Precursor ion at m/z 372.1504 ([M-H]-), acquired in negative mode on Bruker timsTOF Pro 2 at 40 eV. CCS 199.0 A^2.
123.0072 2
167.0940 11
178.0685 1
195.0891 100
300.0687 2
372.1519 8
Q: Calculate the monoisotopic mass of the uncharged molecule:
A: 373.1572
Q: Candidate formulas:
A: C14H26ClF2N3O4 (-0.8 ppm), C18H23N5O2S (+1.2 ppm), C16H33Cl2NO2S (-8.7 ppm); 76 CHNOPSFCl formulas within 10 ppm
Q: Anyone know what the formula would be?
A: C18H23N5O2S
Q: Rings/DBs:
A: 10
Q: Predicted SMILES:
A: CN1CCCN(C(=O)Nc2nnc(C(C)(C)c3ccccc3)s2)CC1=O
